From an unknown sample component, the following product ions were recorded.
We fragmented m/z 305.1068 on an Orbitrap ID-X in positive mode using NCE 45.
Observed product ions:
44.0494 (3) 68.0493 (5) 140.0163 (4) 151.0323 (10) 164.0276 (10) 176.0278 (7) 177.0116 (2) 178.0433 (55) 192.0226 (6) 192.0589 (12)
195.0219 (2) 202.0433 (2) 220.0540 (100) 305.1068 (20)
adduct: [M+H]+
formula: C14H16N4O2S
smiles: O=C(NC1CC1)C1CN(c2ncnc3sccc23)CCO1
